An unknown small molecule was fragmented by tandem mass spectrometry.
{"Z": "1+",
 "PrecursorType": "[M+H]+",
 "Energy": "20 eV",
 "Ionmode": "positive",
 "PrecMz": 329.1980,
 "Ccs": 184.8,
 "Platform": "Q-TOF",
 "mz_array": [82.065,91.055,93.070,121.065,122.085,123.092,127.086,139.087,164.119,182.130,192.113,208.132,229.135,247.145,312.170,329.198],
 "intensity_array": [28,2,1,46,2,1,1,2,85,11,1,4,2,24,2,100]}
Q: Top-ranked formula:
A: C18H24N4O2
Q: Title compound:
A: N-[(2-methoxyphenyl)methyl]-2-[3-(4-methyl-1H-pyrazol-1-yl)azetidin-1-yl]propanamide
Q: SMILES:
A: COc1ccccc1CNC(=O)C(C)N1CC(n2cc(C)cn2)C1
